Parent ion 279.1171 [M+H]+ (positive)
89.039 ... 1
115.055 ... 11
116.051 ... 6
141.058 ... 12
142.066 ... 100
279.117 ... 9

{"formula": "C14H18N2O2S", "smiles": "CCCS(=O)(=O)N(C)Cc1cccc2cccnc12", "instrument": "Bruker timsTOF Pro 2", "collision_energy": "stepped 20/40/60 eV", "ccs": "157.2"}
